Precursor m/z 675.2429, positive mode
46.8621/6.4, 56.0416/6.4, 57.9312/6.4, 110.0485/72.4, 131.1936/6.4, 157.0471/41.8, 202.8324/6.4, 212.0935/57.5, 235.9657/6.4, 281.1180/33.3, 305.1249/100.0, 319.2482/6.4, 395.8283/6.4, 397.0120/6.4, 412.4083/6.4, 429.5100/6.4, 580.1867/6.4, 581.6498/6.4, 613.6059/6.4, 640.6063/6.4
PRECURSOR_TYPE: [2M+Na]+. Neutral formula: C18H18N2O4. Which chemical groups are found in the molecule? carboxylic acid; amide; methoxy; benzene ring; pyridine. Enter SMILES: c12ccc(OC)cc1N(C(=O)c1ccnc(C(=O)O)c1)CCCC2. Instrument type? Bruker timsTOF Pro 2. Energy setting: 60 eV. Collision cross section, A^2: 238.0.
